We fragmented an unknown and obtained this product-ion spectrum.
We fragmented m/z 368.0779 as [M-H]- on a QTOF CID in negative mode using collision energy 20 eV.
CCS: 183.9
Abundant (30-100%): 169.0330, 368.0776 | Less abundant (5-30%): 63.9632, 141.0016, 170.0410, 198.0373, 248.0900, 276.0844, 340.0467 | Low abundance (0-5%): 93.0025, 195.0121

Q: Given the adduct [M-H]-, what is the neutral mass? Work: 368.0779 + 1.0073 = 369.0852 Da.
126 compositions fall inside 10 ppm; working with C17H17F2NO4S (+1.5 ppm; RDBE 9).
Explained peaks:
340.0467 C15H12F2NO4S-, loss of ethylene (C2H4)
276.0844 C15H12F2NO2-, loss of C2H4O2S
198.0373 C9H6F2NO2-, loss of C8H10O2S
169.0330 C8H9O2S-, loss of C9H7F2NO2
141.0016 C6H5O2S-, loss of C11H11F2NO2
Compound: CCS(=O)(=O)c1ccccc1C(=O)NCc1ccc(OC(F)F)cc1; Formula: C17H17F2NO4S
